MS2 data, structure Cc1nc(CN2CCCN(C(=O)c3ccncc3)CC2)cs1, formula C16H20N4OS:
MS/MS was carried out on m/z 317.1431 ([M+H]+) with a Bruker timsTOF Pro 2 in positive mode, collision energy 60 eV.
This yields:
70.995:999 78.034:159 80.049:34 91.055:25 98.084:27 106.029:132 106.065:24 112.022:614 164.052:22 175.088:31
Ion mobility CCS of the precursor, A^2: 171.7
